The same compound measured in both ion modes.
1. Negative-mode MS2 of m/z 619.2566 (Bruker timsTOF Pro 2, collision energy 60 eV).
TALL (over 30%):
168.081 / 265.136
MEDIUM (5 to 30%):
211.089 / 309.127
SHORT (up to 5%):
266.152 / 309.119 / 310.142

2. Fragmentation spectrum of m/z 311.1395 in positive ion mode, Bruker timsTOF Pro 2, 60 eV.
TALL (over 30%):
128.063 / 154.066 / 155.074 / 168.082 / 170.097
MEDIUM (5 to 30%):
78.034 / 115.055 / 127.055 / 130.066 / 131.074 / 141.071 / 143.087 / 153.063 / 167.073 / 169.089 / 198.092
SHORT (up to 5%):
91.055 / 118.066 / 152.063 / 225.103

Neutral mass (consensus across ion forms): 310.1319 from 619.2566 as [2M-H]-; 310.1322 from 311.1395 as [M+H]+
Top-ranked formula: C18H18N2O3. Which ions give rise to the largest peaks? from the [M+H]+ precursor, 170.097 C12H12N+, 169.089 C12H11N+, 168.082 C12H10N+, 155.074 C11H9N+, 154.066 C11H8N+. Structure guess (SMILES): Cc1ccc(-c2cncc(C(=O)N3CCC(C(=O)O)C3)c2)cc1.
